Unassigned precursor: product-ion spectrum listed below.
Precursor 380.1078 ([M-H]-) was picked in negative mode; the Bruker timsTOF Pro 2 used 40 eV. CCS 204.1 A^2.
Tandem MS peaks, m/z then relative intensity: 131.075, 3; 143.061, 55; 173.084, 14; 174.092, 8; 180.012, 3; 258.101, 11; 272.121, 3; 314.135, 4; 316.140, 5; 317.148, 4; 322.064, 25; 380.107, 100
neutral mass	381.1147
precursor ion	C20H18N3O3S-
fragments	322.064 C17H12N3O2S-, 173.084 C11H11NO-, 143.061 C9H7N2-
formula	C20H19N3O3S
rdbe	13
groups	amide, aniline nitrogen, sulfonamide, benzene ring, pyridine
smiles	CC(=O)N1c2ccc(S(=O)(=O)Nc3cccc4cccnc34)cc2CC1C
